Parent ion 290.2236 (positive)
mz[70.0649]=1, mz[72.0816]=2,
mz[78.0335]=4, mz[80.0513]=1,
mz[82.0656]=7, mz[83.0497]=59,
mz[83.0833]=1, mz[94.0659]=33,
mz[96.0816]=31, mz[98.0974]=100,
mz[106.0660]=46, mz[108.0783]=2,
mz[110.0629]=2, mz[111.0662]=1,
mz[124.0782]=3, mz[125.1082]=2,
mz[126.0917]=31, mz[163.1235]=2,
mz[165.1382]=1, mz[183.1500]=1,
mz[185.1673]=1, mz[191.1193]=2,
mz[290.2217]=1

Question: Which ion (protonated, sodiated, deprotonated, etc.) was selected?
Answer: [M+H]+
Question: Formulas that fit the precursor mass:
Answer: C14H28FN3O2 (-0.8 ppm), C17H27N3O (+3.2 ppm), C16H32ClNO (-3.2 ppm), C10H24FN9 (+8.5 ppm), C14H31N3OS (-8.5 ppm); 6 CHNOPSFCl formulas within 10 ppm
Question: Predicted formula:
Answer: C17H27N3O
Question: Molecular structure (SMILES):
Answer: CCCN(CCc1ccccn1)C(=O)C1CN(C)CC1C
Question: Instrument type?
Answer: Bruker timsTOF Pro 2
Question: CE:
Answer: 40 eV
